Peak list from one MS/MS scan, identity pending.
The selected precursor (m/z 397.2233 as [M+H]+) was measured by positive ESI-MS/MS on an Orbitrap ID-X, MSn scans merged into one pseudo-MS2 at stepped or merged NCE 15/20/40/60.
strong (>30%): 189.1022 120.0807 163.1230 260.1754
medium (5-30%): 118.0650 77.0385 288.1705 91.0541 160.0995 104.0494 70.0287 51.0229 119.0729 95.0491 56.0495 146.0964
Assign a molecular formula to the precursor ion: C22H29N4O3+
Loss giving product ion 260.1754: C7H7NO2
What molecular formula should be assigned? C22H28N4O3
Identify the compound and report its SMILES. CC(C)C(NC(=O)N1CCN(c2ccccc2)CC1)C(=O)Nc1ccc(O)cc1
